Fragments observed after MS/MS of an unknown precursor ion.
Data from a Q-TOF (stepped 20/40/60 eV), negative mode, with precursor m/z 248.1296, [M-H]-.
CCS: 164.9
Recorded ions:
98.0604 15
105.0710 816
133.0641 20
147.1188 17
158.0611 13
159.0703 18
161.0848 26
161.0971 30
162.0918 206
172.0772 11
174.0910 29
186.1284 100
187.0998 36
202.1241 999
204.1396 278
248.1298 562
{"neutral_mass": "249.1365", "precursor_ion": "C14H18NO3-", "fragments": "204.1396 C13H18NO-, 202.1241 C13H16NO-, 187.0998 C12H13NO-, 186.1284 C13H16N-, 162.0918 C10H12NO-, 105.0710 C8H9-", "neutral_losses": "CO2 (carbon dioxide) to 204.1396, CH2O2 (formic acid (or H2O + CO)) to 202.1241", "formula": "C14H19NO3", "rdbe": "6", "groups": "carboxylic acid, amide, benzene ring", "smiles": "CCc1ccc(C(=O)N(C)C(CC)C(=O)O)cc1"}
